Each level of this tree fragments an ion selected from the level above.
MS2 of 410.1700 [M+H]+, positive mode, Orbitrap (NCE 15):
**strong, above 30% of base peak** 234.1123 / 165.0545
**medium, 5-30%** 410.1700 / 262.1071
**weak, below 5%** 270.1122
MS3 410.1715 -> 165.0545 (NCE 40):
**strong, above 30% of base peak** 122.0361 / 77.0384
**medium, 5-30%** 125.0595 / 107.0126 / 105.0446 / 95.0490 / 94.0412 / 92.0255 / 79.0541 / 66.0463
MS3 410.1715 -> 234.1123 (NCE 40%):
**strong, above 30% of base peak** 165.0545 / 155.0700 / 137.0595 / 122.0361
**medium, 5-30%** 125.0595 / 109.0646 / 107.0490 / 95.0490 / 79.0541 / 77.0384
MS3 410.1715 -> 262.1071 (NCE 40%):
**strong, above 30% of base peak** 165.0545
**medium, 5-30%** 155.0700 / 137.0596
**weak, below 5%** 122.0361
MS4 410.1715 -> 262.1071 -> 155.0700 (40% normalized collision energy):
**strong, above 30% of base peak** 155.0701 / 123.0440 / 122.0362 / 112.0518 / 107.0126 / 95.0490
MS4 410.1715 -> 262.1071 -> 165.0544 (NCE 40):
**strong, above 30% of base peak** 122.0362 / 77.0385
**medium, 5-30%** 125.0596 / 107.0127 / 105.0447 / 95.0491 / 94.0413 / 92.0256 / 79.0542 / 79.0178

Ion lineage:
C22H24N3O5+ -(C13H15N3O2)-> C9H9O3+
C22H24N3O5+ -(C9H8N2O2)-> C13H16NO3+
formula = C22H23N3O5
smiles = c1(C(=O)N2CCCC2c2nc(-c3ccc(OC)cc3)no2)c(OC)cccc1OC
name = 5-[1-(2,6-DIMETHOXYBENZOYL)PYRROLIDIN-2-YL]-3-(4-METHOXYPHENYL)-1,2,4-OXADIAZOLE
